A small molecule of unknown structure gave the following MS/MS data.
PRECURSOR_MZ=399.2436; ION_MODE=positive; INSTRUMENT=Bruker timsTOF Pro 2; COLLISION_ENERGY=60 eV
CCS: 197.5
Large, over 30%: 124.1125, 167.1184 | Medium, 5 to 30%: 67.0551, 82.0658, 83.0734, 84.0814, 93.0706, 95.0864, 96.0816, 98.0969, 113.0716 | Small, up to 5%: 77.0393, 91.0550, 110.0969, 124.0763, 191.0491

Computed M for [M+H]+: 399.2436 - 1.0073 = 398.2363
54 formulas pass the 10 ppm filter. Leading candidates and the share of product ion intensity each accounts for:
C27H30N2O +1.3 ppm, 100%
C17H28F2N8O +2.3 ppm, 100%
C19H34N4O3S +2.9 ppm, 100%
C20H27FN8 +5.2 ppm, 100%
Coverage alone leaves C19H34N4O3S and C27H30N2O tied. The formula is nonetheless C19H34N4O3S (+2.9 ppm, RDBE 5).
Interpreting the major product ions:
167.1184 C9H15N2O+, loss of C10H20N2O2S
124.1125 C8H14N+, loss of C11H21N3O3S
113.0716 C5H9N2O+, loss of C14H26N2O2S
98.0969 C6H12N+, loss of C13H23N3O3S
96.0816 C6H10N+, loss of C13H25N3O3S
93.0706 C7H9+, loss of C12H26N4O3S
84.0814 C5H10N+, loss of C14H25N3O3S; tetrahydropyridinium (piperidine type)
The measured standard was 3-(cyclopentylsulfamoyl)-N-{8-methyl-8-azabicyclo[3.2.1]octan-3-yl}piperidine-1-carboxamide (C19H34N4O3S), SMILES O=S(=O)(NC1CCCC1)C1CCCN(C(=O)NC2CC3CCC(C2)N3C)C1.
